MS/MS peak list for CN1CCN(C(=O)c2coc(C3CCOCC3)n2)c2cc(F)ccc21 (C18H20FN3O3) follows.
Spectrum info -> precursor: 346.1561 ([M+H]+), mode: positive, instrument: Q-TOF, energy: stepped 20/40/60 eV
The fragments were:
intense (> 30 %):
151.067 [C8H8FN2+] 166.090 [C9H11FN2+] 180.066 [C9H10NO3+] 346.157 [C18H21FN3O3+]
moderate (5–30 %):
94.066 [C6H8N+] 106.066 [C7H8N+] 122.060 [C7H8NO+] 134.061 150.056 165.083 [C9H10FN2+] 234.103 [C12H13FN3O+]
faint (≤ 5 %):
77.039 [C6H5+] 79.054 96.081 [C6H10N+] 110.040 [C6H5FN+] 124.076 [C7H10NO+] 137.051 [C7H6FN2+] 149.052 [C8H6FN2+] 162.055 [C9H8NO2+] 164.074 [C9H9FN2+]
CCS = 181.9
